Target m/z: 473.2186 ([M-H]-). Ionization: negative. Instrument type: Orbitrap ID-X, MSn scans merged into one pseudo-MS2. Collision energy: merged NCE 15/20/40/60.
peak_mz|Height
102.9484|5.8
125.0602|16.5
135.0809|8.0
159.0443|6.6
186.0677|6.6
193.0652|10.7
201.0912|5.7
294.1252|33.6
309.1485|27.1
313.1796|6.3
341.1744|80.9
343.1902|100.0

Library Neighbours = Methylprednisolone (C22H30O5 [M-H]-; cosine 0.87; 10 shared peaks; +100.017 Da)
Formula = C26H34O8
Class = Pregnane steroids
Groups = carboxylic acid; ester; ketone; alcohol; steroid-type tetracycle
Smiles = CC1CC2C(C(O)CC3(C)C2CCC3(O)C(=O)COC(=O)CCC(=O)O)C2(C)C=CC(=O)C=C12
Name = Methylprednisolone hemisuccinate
